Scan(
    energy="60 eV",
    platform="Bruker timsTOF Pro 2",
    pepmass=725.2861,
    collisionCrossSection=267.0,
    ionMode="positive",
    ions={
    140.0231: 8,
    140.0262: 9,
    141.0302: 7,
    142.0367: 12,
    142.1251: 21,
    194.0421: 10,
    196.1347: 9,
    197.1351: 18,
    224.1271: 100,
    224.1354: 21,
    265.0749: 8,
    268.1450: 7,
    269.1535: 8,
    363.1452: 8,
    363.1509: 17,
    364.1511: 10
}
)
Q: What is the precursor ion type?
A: [2M+H]+
Q: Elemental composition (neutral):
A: C19H23ClN2O3
Q: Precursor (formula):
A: C38H47Cl2N4O6+
Q: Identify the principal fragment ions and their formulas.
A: 196.1347 C11H18NO2+; 142.1251 C8H16NO+
Q: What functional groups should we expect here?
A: amide, lactam, benzene ring, morpholine, aryl chloride
Q: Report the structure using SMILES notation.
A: O=C1CC(C(=O)N2CCOC3CCCCC32)CN1c1ccc(Cl)cc1
